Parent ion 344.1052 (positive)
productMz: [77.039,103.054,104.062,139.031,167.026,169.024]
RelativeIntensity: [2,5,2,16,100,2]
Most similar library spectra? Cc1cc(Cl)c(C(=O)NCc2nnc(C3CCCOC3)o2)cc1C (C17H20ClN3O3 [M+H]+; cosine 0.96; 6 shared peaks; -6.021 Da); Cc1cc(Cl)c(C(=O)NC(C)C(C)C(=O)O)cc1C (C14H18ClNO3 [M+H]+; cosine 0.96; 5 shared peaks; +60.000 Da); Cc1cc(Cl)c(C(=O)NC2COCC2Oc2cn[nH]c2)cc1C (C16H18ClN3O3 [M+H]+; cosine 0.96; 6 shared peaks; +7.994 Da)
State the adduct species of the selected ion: [M+H]+
Neutral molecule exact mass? 343.0975
Possible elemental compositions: C19H18ClNO3 (+1.2 ppm), C12H12F3N7O2 (-7.4 ppm), C8H13F4N9S (+8.3 ppm); 80 CHNOPSFCl formulas within 10 ppm
Q: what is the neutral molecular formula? C19H18ClNO3
Q: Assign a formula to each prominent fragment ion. 167.026 C9H8ClO+; 139.031 C8H8Cl+; 103.054 C8H7+
Enter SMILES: Cc1cc(Cl)c(C(=O)N2CCC(C(=O)O)c3ccccc32)cc1C
Identify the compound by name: 1-(2-chloro-4,5-dimethylbenzoyl)-1,2,3,4-tetrahydroquinoline-4-carboxylic acid
Which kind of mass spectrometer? Bruker timsTOF Pro 2
Energy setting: 40 eV
CCS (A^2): 253.8
